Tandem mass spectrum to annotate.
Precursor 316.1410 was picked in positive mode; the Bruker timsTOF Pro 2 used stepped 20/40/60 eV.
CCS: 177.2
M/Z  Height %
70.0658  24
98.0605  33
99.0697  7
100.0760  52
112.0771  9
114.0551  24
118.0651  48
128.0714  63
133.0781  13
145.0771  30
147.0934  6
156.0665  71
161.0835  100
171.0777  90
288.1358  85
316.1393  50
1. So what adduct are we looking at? [M+H]+
2. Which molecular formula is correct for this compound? C15H17N5O3
3. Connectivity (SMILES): Cc1ccc(-c2nnn(CC(=O)N3CCCC3C(=O)O)n2)cc1
